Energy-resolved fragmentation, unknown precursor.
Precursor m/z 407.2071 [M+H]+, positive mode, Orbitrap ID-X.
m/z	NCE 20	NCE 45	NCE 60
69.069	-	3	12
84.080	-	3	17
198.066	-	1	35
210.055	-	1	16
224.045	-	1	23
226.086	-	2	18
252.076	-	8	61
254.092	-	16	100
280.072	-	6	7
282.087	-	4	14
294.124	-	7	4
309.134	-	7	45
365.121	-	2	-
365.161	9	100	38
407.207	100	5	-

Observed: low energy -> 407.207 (C23H27N4O3+) base peak; high energy -> 254.092 (C14H12N3O2+) base peak.
{"fragments": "365.161 C20H21N4O3+; 309.134 C17H17N4O2+; 282.087 C15H12N3O3+; 254.092 C14H12N3O2+; 252.076 C14H10N3O2+; 198.066 C11H8N3O+; 84.080 C5H10N+; 69.069 C5H9+", "formula": "C23H26N4O3", "smiles": "CC1CCN(C(=O)c2cc(-c3ccc4c(c3)OCCO4)nc3c2cnn3C(C)C)C1"}
